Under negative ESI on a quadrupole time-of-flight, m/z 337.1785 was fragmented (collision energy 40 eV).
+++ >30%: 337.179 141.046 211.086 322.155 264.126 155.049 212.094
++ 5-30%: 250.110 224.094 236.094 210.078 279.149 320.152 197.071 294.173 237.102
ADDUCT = [M-H]-
NEUTRAL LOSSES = CH3 (a methyl radical) to 322.155
FORMULA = C18H22N6O
NAME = 2-{1-[5-(1H-indol-3-yl)-4-methyl-4H-1,2,4-triazol-3-yl]piperidin-3-yl}acetamide
SMILES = Cn1c(-c2c[nH]c3ccccc23)nnc1N1CCCC(CC(N)=O)C1
